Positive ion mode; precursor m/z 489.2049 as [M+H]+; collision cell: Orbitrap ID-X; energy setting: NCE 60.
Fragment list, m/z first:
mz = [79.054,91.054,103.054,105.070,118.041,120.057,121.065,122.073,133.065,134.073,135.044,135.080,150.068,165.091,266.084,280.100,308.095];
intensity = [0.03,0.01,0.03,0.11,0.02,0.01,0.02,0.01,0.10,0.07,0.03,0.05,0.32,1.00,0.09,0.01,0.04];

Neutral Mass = 488.1972
Formula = C26H25FN6O3
Smiles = COc1ccc(C(C)NC(=O)CCc2nnc3c4cc(-c5ccc(F)cc5)nn4ccn23)cc1OC
